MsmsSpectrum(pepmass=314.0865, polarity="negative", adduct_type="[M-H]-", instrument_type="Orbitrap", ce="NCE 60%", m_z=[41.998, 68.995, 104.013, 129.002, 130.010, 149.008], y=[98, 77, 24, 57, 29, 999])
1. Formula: C12H12F3N5O2
2. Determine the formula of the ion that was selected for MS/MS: C12H11F3N5O2-
3. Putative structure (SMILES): CC(C(=O)Nc1cnn(C)c1)n1nc(C(F)(F)F)ccc1=O
